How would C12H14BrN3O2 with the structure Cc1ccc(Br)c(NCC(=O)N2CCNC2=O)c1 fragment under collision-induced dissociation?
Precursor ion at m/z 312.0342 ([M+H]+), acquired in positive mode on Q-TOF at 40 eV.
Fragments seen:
Product m/z	norm. int.	label
87.0555	8	C3H7N2O+
91.0546	6	C7H7+
99.0558	11	C4H7N2O+
118.0655	15	C8H8N+
119.0733	25	C8H9N+
120.0808	25	C8H10N+
127.0504	78	C5H7N2O2+
197.9916	100	C8H9BrN+
Collision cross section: 161.4
